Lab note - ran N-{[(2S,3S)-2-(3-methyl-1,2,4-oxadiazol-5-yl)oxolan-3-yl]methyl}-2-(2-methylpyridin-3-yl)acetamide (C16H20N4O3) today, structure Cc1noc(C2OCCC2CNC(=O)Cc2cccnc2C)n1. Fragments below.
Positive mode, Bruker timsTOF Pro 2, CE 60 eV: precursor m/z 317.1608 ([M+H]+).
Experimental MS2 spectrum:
strong (>30%): 106.065 [C7H8N+] 107.073 [C7H9N+] 134.060 [C8H8NO+]
medium (5-30%): 77.039 [C6H5+] 78.036 [C5H4N+] 79.055 83.050 [C5H7O+] 133.077 [C8H9N2+]
CCS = 168.9
